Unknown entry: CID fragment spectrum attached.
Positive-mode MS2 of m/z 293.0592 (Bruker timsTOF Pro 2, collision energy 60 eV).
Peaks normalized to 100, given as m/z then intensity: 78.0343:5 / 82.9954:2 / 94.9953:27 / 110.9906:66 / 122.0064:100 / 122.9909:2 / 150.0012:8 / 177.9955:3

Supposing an [M+H]+ ion, M works out to 293.0592 - 1.0073 = 292.0519 Da.
Entry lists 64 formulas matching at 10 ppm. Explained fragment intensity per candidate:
C13H12N2O4S +0.5 ppm, 100%
C11H14F2N2OS2 +1.2 ppm, 99%
C8H13ClN6O2S +3.4 ppm, 100%
Result: C13H12N2O4S (+0.5 ppm, RDBE 9). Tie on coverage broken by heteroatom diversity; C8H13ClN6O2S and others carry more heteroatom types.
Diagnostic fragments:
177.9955 C8H4NO2S+, loss of C5H9NO2
150.0012 C7H4NOS+, loss of C6H9NO3
122.0064 C6H4NS+, loss of C7H9NO4
78.0343 C5H4N+, loss of C8H9NO4S
Each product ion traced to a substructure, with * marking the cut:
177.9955 *C(=O)c1ncoc1-c1cccs1
150.0012 *c1ncoc1-c1cccs1
Pretty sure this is O=C(O)C1CCCN1C(=O)c1ncoc1-c1cccs1 - formula checks out as C13H12N2O4S.
